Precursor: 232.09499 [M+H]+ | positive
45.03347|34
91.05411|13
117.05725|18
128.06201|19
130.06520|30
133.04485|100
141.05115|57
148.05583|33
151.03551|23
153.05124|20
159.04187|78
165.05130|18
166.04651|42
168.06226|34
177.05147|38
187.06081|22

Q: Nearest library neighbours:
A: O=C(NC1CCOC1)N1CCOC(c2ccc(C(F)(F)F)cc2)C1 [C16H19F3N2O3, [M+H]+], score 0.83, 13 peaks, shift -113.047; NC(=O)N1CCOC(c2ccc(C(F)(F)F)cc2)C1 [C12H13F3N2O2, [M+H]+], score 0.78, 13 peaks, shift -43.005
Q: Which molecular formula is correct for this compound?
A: C11H12F3NO
Q: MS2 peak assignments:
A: 177.05147 C11H7F2+; 166.04651 C9H6F2N+; 159.04187 C8H6F3+; 141.05115 C8H7F2+; 133.04485 C9H6F+
Q: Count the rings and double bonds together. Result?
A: 5
Q: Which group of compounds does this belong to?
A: Oxazinanes / Morpholines
Q: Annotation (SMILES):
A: FC(F)(F)c1cccc(C2CNCCO2)c1
Q: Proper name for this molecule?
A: Flumexadol
Q: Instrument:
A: Orbitrap ID-X
Q: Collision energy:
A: NCE 60
